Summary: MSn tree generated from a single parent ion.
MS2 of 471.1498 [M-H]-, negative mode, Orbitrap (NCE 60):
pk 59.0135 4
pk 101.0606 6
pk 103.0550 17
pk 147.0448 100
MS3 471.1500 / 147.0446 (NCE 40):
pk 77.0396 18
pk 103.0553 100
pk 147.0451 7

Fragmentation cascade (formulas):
C21H27O12-, minus C12H20O10 gives C9H7O2-
{"formula": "C21H28O12", "smiles": "OC1C(CO)OC(OC2(CO)OC(CO)C(OC(=O)C=Cc3ccccc3)C2O)C(O)C1O"}
